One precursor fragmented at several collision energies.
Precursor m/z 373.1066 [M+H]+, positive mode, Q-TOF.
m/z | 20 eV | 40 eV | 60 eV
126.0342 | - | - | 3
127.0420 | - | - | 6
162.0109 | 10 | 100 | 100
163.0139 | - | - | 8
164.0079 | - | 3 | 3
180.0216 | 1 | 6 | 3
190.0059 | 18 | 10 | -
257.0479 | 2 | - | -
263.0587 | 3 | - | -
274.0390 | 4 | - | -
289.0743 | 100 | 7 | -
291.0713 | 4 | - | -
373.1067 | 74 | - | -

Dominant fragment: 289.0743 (C15H14ClN2O2+) at low energy, 162.0109 (C9H5ClN+) at high energy.
fragments	289.0743 C15H14ClN2O2+, 190.0059 C10H5ClNO+, 162.0109 C9H5ClN+
formula	C18H17ClN4O3
smiles	COC1CC(c2nnc(C)o2)N(C(=O)c2ccc3ccc(Cl)cc3n2)C1
